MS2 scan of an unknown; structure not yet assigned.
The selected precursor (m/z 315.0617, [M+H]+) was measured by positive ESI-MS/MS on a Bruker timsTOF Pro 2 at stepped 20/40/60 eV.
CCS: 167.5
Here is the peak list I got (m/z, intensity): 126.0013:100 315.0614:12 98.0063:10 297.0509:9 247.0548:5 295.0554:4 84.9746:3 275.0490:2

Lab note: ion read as [M+H]+, so M = 315.0617 - 1.0073 = 314.0544 Da.
Accurate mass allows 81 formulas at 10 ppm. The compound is C13H12F2N2O3S (+2.4 ppm, 8 rings plus double bonds).
Subformula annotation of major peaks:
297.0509 C13H11F2N2O2S+, loss of water (H2O)
295.0554 C13H12FN2O3S+, loss of hydrogen fluoride (FH)
126.0013 C5H4NOS+, loss of C8H9F2NO2
98.0063 C4H4NS+, loss of C9H9F2NO3
Fragment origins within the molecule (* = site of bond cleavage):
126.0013 *C(=O)c1csc(C)n1
98.0063 *c1csc(C)n1
Which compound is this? N-[3-(difluoromethoxy)-4-methoxyphenyl]-2-methyl-1,3-thiazole-4-carboxamide, C13H12F2N2O3S, SMILES COc1ccc(NC(=O)c2csc(C)n2)cc1OC(F)F.
